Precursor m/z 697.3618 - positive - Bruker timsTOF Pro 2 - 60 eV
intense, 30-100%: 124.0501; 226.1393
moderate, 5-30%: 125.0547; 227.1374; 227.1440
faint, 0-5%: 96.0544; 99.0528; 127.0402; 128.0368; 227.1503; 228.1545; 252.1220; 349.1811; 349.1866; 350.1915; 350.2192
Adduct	[2M+H]+
Formula	C18H22F2N4O
Fragments	226.1393 C13H18F2N+, 124.0501 C5H6N3O+, 96.0544 C4H6N3+
Rdbe	9
Smiles	Cn1nccc1NC(=O)N1CCC(CCc2ccc(F)cc2F)CC1
